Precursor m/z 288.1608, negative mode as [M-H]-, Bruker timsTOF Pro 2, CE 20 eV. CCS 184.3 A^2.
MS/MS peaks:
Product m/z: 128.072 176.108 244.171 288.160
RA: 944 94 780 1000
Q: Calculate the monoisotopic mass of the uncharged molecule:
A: 289.1678
Q: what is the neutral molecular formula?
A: C17H23NO3
Q: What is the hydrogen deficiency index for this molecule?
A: 7
Q: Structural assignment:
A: Cc1cc(C)cc(CCC(=O)N2CCCC(C(=O)O)C2)c1
Q: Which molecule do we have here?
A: 1-[3-(3,5-dimethylphenyl)propanoyl]piperidine-3-carboxylic acid
